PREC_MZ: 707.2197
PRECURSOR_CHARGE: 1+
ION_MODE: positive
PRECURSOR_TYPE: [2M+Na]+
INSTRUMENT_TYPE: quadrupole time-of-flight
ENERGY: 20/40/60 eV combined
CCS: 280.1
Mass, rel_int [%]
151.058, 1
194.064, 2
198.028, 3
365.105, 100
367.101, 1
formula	C17H18N4O2S
precursor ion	C34H36N8NaO4S2+
fragments	198.028 C8H5N3NaO2+
smiles	Cn1ccc(-c2cc(C(=O)N3CCC(c4ccsc4)CC3)no2)n1
